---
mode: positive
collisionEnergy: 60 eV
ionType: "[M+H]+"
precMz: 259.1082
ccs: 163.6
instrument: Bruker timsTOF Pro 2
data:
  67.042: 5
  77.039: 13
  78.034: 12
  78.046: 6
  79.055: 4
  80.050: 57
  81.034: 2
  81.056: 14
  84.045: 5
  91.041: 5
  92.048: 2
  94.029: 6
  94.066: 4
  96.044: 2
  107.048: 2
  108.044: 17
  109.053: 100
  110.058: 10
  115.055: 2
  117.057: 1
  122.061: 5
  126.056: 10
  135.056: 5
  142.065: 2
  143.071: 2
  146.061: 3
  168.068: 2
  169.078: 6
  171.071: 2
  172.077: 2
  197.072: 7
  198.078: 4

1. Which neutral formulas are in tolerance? C6H16ClFN6O2 (+0.8 ppm), C7H20ClN4O2P (-1.2 ppm), C14H14N2O3 (+1.9 ppm); 25 CHNOPSFCl formulas within 10 ppm
2. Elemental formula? C14H14N2O3
3. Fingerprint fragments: 77.039 = phenyl
4. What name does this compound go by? N-(2-hydroxy-5-methylphenyl)-1-methyl-2-oxo-1,2-dihydropyridine-4-carboxamide
5. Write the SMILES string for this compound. Cc1ccc(O)c(NC(=O)c2ccn(C)c(=O)c2)c1
